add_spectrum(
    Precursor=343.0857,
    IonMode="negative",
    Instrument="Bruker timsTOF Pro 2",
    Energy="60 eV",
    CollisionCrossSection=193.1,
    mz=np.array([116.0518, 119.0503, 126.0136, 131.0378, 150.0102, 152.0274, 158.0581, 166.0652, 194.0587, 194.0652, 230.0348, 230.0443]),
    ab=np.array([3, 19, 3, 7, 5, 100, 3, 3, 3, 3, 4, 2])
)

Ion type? [M-H]-
Empirical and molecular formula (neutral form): C18H17ClN2O3
Candidate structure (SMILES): O=C(O)c1cccc(C(=O)N2CCN(c3cccc(Cl)c3)CC2)c1
